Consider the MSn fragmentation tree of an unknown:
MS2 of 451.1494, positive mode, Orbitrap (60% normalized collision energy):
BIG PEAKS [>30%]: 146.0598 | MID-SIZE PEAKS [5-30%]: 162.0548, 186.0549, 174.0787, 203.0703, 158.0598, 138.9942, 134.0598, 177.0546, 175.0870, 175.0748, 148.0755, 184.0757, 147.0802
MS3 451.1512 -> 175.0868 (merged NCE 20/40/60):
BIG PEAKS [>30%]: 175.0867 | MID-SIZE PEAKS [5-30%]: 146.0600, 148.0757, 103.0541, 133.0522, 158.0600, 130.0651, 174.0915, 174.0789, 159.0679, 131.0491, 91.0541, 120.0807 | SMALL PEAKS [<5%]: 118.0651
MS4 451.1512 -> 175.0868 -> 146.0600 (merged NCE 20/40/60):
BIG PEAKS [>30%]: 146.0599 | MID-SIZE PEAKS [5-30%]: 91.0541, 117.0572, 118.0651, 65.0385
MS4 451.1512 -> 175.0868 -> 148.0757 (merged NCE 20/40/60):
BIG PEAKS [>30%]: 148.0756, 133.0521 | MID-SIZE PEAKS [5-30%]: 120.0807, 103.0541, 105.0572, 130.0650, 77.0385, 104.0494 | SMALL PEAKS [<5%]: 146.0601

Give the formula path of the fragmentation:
C24H23N2O7+ -(C14H12O6)-> C10H11N2O+ -(CH3N)-> C9H8NO+
C24H23N2O7+ -(C14H12O6)-> C10H11N2O+ -(CHN)-> C9H10NO+
Adduct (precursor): [M+H]+
MolecularFormula: C24H22N2O7
Resolved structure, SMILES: Cc1cc(=O)oc2cc(OC(C)C(=O)NC(Cc3c[nH]c4ccc(O)cc34)C(=O)O)ccc12
Record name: 5-hydroxy-N-{2-[(4-methyl-2-oxo-2H-chromen-7-yl)oxy]propanoyl}tryptophan
